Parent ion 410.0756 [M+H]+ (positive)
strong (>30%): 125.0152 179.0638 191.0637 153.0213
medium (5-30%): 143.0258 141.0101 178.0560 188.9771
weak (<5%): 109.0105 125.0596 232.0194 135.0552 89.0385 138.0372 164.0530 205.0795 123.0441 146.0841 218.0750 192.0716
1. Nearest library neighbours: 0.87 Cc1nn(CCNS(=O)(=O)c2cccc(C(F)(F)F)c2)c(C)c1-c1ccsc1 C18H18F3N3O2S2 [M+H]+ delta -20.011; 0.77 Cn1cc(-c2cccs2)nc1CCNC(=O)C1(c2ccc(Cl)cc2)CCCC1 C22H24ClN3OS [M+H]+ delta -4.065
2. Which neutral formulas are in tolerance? C18H20ClN3O2S2 (-0.5 ppm), C18H11F4N3O4 (-0.6 ppm), C10H15F4N5O6S (+1.0 ppm), C11H8F5N9O3 (+3.2 ppm), C11H17ClN7O6P (+4.1 ppm); 114 CHNOPSFCl formulas within 5 ppm
3. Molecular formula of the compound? C18H20ClN3O2S2
4. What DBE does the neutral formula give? 10
5. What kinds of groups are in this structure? sulfonamide, benzene ring, thiophene, pyrazole, aryl chloride
6. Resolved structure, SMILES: Cc1nn(CCNS(=O)(=O)c2cccc(Cl)c2C)c(C)c1-c1ccsc1
7. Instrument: Orbitrap ID-X
8. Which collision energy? 60% (normalized)
